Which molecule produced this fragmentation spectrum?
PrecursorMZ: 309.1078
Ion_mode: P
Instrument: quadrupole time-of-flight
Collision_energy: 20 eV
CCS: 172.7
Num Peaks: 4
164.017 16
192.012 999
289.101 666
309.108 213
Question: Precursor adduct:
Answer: [M+H]+
Question: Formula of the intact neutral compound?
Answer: C15H17FN2O2S
Question: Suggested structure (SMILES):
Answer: Cc1nc(-c2cc(C(=O)N3CCCC(C)(F)C3)co2)cs1
